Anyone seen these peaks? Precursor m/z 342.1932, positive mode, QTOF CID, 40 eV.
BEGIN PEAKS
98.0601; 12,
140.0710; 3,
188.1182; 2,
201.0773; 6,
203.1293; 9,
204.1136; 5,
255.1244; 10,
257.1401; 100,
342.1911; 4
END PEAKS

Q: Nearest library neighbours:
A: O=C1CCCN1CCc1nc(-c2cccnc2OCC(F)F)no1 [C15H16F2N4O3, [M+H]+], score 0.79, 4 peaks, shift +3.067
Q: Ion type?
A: [M+H]+
Q: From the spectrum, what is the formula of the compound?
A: C18H23N5O2
Q: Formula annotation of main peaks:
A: 257.1401 C14H17N4O+, 255.1244 C14H15N4O+, 203.1293 C11H15N4+, 201.0773 C10H9N4O+, 98.0601 C5H8NO+
Q: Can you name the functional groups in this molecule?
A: lactam, pyridine, piperidine
Q: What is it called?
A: 1-(2-{3-[6-(piperidin-1-yl)pyridin-3-yl]-1,2,4-oxadiazol-5-yl}ethyl)pyrrolidin-2-one
Q: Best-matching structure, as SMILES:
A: O=C1CCCN1CCc1nc(-c2ccc(N3CCCCC3)nc2)no1
